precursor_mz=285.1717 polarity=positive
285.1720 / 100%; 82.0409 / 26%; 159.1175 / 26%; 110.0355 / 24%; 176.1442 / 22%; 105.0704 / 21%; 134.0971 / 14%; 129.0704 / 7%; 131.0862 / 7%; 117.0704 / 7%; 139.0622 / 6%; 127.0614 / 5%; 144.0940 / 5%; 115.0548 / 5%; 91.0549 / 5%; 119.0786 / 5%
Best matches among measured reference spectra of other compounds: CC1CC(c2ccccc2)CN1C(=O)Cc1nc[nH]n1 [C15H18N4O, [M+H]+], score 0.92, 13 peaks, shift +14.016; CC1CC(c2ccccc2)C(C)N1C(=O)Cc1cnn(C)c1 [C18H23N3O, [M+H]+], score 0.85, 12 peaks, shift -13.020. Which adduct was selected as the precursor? [M+H]+. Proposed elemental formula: C16H20N4O. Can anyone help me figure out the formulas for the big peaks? 176.1442 C12H18N+; 159.1175 C12H15+; 134.0971 C9H12N+; 131.0862 C10H11+; 129.0704 C10H9+; 110.0355 C4H4N3O+; 105.0704 C8H9+; 82.0409 C3H4N3+. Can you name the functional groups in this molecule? amide, benzene ring, pyrrolidine. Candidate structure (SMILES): Cc1ccc(C2CC(C)N(C(=O)Cc3nc[nH]n3)C2)cc1. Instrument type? Bruker timsTOF Pro 2. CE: 20/40/60 eV combined. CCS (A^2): 172.7.
